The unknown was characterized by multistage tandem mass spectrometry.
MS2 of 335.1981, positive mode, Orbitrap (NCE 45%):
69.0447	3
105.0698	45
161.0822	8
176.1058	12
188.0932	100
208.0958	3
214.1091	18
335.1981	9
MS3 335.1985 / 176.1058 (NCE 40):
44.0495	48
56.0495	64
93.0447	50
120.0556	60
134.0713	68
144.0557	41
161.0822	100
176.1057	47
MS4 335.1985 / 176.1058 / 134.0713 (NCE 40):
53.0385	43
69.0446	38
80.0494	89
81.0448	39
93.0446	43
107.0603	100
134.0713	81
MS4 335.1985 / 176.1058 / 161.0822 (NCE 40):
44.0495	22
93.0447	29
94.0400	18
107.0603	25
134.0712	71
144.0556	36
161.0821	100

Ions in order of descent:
C19H23N6+, minus C10H11N2 gives C9H12N4+, minus C2H4N gives C7H8N3+
C19H23N6+, minus C10H11N2 gives C9H12N4+, minus CH3 gives C8H9N4+
Adduct: [M+H]+
Formula: C19H22N6
Smiles: c1ccc(CCN2CCN(c3cc(-n4ccnc4)ncn3)CC2)cc1
